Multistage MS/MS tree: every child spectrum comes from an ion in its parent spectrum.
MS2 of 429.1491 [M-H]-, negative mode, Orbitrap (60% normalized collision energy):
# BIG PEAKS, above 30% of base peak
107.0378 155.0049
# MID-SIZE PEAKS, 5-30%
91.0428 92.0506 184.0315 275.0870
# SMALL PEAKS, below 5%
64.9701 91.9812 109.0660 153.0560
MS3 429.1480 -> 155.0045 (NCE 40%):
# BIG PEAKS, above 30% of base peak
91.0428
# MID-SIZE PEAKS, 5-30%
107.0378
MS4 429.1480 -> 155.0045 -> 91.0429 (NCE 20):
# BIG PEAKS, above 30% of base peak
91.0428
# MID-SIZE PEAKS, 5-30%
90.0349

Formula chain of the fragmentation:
C22H25N2O5S- -(C16H20NO3)-> C6H5NO2S- -(O2S)-> C6H5N-
Q: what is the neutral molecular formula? C22H26N2O5S. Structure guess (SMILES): c1ccc(CN(C)S(=O)(=O)c2ccc(NC(=O)C3CCCCC3C(=O)O)cc2)cc1.
